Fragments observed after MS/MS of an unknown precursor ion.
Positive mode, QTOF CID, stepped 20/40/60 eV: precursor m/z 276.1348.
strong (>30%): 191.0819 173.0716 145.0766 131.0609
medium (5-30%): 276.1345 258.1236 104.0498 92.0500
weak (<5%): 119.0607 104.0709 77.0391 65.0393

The [M+H]+ assignment implies a neutral mass of 276.1348 - 1.0073 = 275.1275 Da.
A 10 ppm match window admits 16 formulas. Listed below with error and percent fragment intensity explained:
C14H17N3O3 +1.9 ppm, 100%
C9H18ClN7O +5.0 ppm, 53%
C8H18N7O2P +5.7 ppm, 70%
best_formula=C14H17N3O3 ppm_error=+1.9 rdbe=8
Taking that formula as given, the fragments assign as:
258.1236 C14H16N3O2+, loss of water (H2O)
173.0716 C10H9N2O+, loss of C4H9NO2
145.0766 C9H9N2+, loss of C5H9NO3
131.0609 C8H7N2+, loss of C6H11NO3
92.0500 C6H6N+, loss of C8H12N2O3
The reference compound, CC(C(=O)O)N(C)C(=O)CCc1nc2ccccc2[nH]1, has the formula C14H17N3O3.
